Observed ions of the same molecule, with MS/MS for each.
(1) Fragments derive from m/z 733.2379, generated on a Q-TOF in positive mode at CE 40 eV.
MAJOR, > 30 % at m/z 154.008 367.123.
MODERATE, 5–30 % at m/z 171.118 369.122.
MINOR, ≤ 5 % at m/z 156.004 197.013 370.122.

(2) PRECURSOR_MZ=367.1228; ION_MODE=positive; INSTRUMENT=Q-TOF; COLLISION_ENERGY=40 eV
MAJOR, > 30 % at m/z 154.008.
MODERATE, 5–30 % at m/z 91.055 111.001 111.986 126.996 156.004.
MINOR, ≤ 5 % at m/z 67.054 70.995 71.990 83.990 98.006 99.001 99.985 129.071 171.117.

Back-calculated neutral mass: 366.1153 from 733.2379 as [2M+H]+, 366.1155 from 367.1228 as [M+H]+.
{"formula": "C19H18N4O2S", "fragments": "from the [M+H]+ precursor, 154.008 C5H4N3OS+, 129.071 C10H9+, 91.055 C7H7+", "smiles": "O=C(NC1CC2CC1CC2c1ccccc1)c1nnc(-c2cscn2)o1"}
